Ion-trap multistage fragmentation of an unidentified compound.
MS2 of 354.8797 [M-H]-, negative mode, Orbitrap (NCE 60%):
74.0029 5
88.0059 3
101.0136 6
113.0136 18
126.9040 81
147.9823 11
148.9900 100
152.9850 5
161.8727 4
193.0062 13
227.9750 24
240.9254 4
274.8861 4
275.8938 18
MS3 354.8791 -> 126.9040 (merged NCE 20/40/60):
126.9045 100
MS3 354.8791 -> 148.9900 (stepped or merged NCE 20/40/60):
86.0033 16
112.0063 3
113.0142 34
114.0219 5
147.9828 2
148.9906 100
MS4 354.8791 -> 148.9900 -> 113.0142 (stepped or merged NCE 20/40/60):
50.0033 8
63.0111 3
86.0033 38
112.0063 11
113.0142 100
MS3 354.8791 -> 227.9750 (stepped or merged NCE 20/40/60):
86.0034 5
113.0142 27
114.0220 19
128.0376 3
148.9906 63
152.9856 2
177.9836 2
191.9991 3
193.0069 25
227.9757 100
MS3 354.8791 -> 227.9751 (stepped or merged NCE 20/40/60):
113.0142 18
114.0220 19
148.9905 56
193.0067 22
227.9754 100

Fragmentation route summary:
C8H5ClIN2O2S- -(C8H5ClN2O2S)-> I-
C8H5ClIN2O2S- -(CH3IO2S)-> C7H2ClN2- -(ClH)-> C7HN2-
C8H5ClIN2O2S- -(I)-> C8H5ClN2O2S-
C8H5ClIN2O2S- -(I)-> C8H5ClN2O2S-
What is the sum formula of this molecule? C8H6ClIN2O2S
Annotation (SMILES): CS(=O)(=O)c1nc2cc(I)c(Cl)cc2[nH]1
